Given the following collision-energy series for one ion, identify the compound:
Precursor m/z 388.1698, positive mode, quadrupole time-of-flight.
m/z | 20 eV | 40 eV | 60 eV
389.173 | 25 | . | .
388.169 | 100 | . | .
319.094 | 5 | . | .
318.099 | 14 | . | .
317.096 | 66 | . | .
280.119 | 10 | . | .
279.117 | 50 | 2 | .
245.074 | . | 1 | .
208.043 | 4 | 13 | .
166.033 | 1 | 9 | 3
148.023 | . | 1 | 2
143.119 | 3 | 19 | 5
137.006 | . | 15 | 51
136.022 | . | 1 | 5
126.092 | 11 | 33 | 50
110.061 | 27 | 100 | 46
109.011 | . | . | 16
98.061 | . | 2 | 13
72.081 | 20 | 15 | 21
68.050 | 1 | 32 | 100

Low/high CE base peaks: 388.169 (C20H26N3O3S+) / 68.050 (C4H6N+).
Adduct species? [M+H]+
Formula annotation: C20H25N3O3S
Structure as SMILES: Cc1noc(C)c1CSc1ccccc1C(=O)NCCC(=O)N1CCCC1
